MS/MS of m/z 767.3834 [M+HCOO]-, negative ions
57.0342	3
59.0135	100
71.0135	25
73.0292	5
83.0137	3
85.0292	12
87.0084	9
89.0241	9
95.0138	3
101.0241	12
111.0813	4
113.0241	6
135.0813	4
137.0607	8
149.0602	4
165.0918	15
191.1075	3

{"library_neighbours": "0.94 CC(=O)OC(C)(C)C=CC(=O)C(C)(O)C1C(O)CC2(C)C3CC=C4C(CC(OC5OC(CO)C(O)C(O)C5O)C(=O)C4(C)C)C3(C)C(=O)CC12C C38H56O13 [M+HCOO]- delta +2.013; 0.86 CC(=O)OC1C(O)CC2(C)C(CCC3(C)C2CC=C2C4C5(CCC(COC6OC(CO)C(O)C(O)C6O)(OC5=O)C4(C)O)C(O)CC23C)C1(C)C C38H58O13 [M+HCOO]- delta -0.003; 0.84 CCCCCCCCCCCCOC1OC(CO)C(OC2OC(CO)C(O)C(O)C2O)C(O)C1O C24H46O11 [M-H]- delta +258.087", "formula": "C38H58O13", "diagnostic_ions": "113.0241 = hexuronic-acid or hexose ring fragment, 59.0135 = acetate or sugar cross-ring ion", "name": "Arvenin II", "smiles": "CC(=O)OC(C)(C)CCC(=O)C(C)(O)C1C(O)CC2(C)C3CC=C4C(CC(OC5OC(CO)C(O)C(O)C5O)C(=O)C4(C)C)C3(C)C(=O)CC12C", "main_family": "Cucurbitaceae", "instrument": "Orbitrap ID-X", "collision_energy": "NCE 60"}
